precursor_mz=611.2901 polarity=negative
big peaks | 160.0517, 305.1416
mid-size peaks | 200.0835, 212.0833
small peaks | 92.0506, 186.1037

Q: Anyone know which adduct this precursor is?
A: [2M-H]-
Q: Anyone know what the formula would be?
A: C18H18N4O
Q: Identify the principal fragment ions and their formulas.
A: 305.1416 C18H17N4O-; 200.0835 C11H10N3O-; 160.0517 C8H6N3O-
Q: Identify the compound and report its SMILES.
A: O=c1[nH]c(NC2CCN(c3ccccc3)C2)nc2ccccc12
Q: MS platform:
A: Bruker timsTOF Pro 2
Q: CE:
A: 60 eV
Q: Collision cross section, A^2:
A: 262.1
